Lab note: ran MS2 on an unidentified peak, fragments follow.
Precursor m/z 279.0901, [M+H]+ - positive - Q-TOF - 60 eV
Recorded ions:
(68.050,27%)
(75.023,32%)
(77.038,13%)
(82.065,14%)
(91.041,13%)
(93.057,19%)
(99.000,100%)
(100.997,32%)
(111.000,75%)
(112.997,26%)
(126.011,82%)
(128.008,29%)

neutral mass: 278.0822
formula: C14H15ClN2O2
smiles: Clc1ccc(NC(=O)CCc2c(C)noc2C)cc1
